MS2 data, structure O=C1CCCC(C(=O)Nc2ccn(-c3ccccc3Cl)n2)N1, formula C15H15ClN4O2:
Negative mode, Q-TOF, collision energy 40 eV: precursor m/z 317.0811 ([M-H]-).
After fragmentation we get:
81.034 169
96.046 633
155.049 197
192.032 411
192.039 246
317.081 999
CCS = 180.6
